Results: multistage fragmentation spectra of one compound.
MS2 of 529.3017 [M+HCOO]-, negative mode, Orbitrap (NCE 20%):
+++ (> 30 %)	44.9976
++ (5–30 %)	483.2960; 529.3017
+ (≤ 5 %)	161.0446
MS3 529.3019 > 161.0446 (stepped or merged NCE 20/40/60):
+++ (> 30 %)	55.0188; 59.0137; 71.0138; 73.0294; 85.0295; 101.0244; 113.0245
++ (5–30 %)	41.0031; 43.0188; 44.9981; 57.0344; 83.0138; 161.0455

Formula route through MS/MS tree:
C27H45O10- -(C21H36O5)-> C6H9O5-
Question: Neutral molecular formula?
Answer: C26H44O8
Question: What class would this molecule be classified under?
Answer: Lipids and lipid-like molecules > Prenol lipids
Question: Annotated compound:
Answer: Darutoside
Question: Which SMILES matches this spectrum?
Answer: CC1(C(O)CO)C=C2CCC3C(C)(C)C(OC4OC(CO)C(O)C(O)C4O)CCC3(C)C2CC1
Question: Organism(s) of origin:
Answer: Sigesbeckia orientalis
